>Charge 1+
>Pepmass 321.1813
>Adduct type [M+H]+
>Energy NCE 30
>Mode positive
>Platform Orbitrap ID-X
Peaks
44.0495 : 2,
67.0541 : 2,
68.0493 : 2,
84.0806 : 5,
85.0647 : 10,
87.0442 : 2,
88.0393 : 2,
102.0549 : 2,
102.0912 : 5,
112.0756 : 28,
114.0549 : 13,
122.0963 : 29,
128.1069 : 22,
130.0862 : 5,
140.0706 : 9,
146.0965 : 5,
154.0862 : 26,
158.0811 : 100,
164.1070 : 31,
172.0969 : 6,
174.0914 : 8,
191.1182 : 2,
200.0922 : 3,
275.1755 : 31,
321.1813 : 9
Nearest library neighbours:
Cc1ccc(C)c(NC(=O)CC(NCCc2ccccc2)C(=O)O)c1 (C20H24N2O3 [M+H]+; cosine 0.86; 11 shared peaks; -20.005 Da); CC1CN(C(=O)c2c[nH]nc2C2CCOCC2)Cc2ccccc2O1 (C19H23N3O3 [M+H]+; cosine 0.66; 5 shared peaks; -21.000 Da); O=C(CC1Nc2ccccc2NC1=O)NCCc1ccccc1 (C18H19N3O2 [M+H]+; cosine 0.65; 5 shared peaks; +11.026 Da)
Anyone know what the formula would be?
C17H24N2O4
What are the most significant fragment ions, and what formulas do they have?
275.1755 C16H23N2O2+; 164.1070 C10H14NO+; 158.0811 C7H12NO3+; 122.0963 C8H12N+; 112.0756 C6H10NO+
What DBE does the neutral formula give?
7
Structure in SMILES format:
C1CCC(CNC(CC(=O)Nc2ccccc2CC)C(=O)O)O1
